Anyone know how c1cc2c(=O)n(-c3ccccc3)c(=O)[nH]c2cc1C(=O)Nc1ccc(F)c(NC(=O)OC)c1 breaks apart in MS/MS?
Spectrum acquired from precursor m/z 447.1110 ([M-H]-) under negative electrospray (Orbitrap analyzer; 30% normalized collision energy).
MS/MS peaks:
237.0663 102 C14H9N2O2-
253.0419 66
311.1330 216
415.0851 999 C22H12FN4O4-
447.1076 64
